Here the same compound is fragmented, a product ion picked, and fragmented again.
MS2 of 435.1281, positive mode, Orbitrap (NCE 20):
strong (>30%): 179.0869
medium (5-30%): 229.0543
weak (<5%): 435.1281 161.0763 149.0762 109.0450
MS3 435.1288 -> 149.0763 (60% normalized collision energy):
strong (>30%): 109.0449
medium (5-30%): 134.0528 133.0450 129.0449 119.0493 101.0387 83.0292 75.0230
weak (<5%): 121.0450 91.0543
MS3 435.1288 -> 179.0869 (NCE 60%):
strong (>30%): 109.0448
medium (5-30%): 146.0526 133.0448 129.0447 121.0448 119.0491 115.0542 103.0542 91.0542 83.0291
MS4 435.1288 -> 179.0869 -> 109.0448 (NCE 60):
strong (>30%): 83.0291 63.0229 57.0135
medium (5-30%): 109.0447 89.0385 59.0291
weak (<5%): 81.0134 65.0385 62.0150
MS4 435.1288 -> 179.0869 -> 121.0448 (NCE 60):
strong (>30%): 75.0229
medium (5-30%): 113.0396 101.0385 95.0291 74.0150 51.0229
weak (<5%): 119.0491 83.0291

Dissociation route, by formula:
C22H22ClF2N2O3+ -(C12H12ClFN2O3)-> C10H10F+
C22H22ClF2N2O3+ -(C11H10ClFN2O2)-> C11H12FO+ -(C4H6O)-> C7H6F+
C22H22ClF2N2O3+ -(C11H10ClFN2O2)-> C11H12FO+ -(C3H6O)-> C8H6F+
Which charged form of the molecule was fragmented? [M+H]+. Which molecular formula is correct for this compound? C22H21ClF2N2O3. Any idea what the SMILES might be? O=C1C(NC(=O)C2(c3ccc(F)cc3)CCOCC2)CCN1c1ccc(Cl)c(F)c1.
